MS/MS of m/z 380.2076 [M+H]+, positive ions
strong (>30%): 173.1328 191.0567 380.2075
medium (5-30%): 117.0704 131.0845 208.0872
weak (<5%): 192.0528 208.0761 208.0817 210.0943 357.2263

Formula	C21H25N5O2
Fragments	191.0567 C8H7N4O2+; 173.1328 C13H17+; 117.0704 C9H9+
Smiles	Cn1ncc2c(=O)n(CC(=O)NC3CC(C)(C)CCc4ccccc43)cnc21
Instrument	Bruker timsTOF Pro 2
Collision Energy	20 eV
Ccs	206.8
